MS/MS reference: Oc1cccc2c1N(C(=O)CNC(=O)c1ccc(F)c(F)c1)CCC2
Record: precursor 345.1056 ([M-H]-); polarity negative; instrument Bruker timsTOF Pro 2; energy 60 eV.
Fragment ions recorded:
intense (over 30%): 112.0197; 113.0217; 120.0463; 148.0771 | moderate (5 to 30%): 93.0147; 132.0261; 146.0610; 152.0317 | faint (up to 5%): 141.0156; 144.0474; 196.0220
